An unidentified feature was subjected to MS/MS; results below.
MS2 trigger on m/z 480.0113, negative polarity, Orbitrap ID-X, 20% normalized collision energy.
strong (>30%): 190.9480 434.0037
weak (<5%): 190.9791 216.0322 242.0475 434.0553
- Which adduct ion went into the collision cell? [M+HCOO]-
- Formula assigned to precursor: C18H20Cl2NO6S2-
- Which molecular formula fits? C17H19Cl2NO4S2
- Can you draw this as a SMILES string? COc1ccc(S(=O)(=O)NCCSCc2ccc(Cl)cc2Cl)cc1OC
